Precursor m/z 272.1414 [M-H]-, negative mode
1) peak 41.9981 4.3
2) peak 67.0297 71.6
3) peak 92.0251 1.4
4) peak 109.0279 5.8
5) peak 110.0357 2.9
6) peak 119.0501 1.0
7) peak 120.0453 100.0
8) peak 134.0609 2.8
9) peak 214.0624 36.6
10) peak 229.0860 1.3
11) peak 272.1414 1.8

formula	C15H19N3O2
diagnostic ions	41.9981 = cyanate
smiles	CC(C)Oc1ccc(C(C)NC(=O)c2cn[nH]c2)cc1
instrument	Orbitrap ID-X
collision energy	NCE 45
